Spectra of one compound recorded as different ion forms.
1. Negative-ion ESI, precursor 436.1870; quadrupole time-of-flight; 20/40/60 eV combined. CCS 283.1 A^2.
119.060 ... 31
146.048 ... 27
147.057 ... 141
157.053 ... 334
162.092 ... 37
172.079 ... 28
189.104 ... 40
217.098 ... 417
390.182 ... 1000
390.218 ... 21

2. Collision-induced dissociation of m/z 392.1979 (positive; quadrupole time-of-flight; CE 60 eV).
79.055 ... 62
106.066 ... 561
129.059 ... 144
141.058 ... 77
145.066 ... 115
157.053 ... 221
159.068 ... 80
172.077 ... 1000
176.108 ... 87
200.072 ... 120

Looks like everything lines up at 391.1888 from 436.1870 as [M+HCOO]-, 391.1906 from 392.1979 as [M+H]+ neutral.
Identify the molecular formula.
C23H25N3O3
Top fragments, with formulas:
from the [M+H]+ precursor, 200.072 C12H10NO2+; 172.077 C11H10NO+; 157.053 C10H7NO+; 129.059 C9H7N+; 106.066 C7H8N+
Inferred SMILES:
CCCC(=O)Nc1cccc(CNC(=O)c2cc3ccc(OC)cc3nc2C)c1
